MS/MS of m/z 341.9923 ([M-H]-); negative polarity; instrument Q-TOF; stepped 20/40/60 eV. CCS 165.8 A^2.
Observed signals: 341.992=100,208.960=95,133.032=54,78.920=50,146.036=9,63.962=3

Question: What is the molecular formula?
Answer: C12H14BrN3O2S
Question: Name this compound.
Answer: N-{4-bromo-1H-pyrrolo[2,3-c]pyridin-5-yl}pent-4-ene-1-sulfonamide
Question: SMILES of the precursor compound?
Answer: C=CCCCS(=O)(=O)Nc1ncc2[nH]ccc2c1Br
